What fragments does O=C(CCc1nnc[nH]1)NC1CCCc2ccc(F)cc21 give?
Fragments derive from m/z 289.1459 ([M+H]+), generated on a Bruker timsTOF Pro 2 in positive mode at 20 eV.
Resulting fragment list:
96.0562 3 C4H6N3+
124.0509 74 C5H6N3O+
141.0775 47 C5H9N4O+
149.0766 100 C10H10F+
289.1462 8 C15H18FN4O+
Ion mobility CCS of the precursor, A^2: 173.6
